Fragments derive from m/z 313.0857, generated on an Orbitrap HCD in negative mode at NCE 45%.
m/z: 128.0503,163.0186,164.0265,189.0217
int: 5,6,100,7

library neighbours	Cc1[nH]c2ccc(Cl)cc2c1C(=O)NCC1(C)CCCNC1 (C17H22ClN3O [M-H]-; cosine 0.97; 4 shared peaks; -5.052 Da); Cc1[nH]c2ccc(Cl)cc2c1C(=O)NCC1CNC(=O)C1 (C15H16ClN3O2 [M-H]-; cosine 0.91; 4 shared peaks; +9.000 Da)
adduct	[M-H]-
formula	C16H15ClN4O
fragments	189.0217 C10H6ClN2-, 164.0265 C9H7ClN-, 128.0503 C9H6N-
smiles	[nH]1c(C(=O)N2Cc3cnn(C)c3C2)cc2cc(Cl)cc(C)c12
